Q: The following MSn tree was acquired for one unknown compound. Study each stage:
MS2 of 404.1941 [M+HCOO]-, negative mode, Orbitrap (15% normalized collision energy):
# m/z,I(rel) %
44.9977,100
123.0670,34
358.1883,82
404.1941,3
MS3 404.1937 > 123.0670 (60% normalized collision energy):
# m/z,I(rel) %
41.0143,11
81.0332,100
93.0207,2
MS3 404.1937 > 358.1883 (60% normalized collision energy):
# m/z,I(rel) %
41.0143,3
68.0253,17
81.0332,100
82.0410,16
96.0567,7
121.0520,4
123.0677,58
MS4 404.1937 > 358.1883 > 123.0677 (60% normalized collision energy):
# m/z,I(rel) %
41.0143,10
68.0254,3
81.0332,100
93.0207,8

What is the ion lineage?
C19H26N5O5- -(C14H19NO5)-> C5H7N4-
C19H26N5O5- -(CH2O2)-> C18H24N5O3- -(C13H17NO3)-> C5H7N4-
Based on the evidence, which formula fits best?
C18H25N5O3
SMILES:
COc1ccc(CC(C)CNC(=O)N2CCn3cnnc3C2)cc1OC
